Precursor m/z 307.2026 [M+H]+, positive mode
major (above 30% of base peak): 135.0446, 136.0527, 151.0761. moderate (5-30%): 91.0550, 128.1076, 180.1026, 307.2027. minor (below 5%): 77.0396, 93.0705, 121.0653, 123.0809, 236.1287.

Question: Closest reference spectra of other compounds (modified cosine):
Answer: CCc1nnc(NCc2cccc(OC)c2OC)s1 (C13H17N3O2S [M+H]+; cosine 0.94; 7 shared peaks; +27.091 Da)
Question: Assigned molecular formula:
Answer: C17H26N2O3
Question: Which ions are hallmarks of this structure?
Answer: 91.0550 = benzyl/tropylium; 77.0396 = phenyl
Question: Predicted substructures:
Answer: methoxy, secondary amine, tertiary amine, benzene ring, morpholine
Question: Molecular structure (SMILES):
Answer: N(Cc1cccc(OC)c1OC)CC1CN(C2CC2)CCO1
Question: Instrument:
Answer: Bruker timsTOF Pro 2
Question: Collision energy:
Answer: stepped 20/40/60 eV
